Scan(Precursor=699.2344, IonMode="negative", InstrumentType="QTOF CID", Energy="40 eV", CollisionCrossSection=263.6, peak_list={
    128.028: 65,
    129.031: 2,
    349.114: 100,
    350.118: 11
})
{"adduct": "[2M-H]-", "formula": "C16H19FN4O2S", "smiles": "CCc1nnc(NC(=O)NC2(c3ccc(F)cc3)CCOCC2)s1"}
